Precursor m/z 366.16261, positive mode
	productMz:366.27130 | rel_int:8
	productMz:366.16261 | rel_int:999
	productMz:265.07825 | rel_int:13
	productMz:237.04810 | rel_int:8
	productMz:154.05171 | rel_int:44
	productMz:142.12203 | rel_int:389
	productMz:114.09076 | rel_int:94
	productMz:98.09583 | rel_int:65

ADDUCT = [M+H]+
NEUTRAL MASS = 365.1562
FORMULA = C21H23N3OS
CLASS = Phenothiazines
SMILES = N1(CCCN2CCC(O)CC2)c2ccccc2Sc2ccc(C#N)cc21
NAME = periciazine
INSTRUMENT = Orbitrap ID-X
COLLISION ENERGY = 20% (normalized)
